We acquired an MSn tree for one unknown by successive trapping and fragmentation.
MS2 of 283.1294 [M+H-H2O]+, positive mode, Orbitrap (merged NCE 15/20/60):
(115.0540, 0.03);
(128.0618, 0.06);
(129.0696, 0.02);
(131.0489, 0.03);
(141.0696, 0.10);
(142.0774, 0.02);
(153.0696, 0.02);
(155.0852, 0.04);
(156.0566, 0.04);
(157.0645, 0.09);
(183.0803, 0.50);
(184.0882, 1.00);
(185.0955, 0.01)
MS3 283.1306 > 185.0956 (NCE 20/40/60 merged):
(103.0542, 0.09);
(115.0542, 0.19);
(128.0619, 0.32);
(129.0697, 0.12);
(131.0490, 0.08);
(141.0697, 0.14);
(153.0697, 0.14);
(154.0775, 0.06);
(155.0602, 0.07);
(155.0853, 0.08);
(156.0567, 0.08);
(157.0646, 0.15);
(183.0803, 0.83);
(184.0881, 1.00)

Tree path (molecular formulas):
C14H15N6O+ -(CH2N6)-> C13H13O+
What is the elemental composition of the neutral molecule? C14H16N6O2
Output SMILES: CC(O)c1ccc(-c2ccc(CNn3nnnc3N)o2)cc1
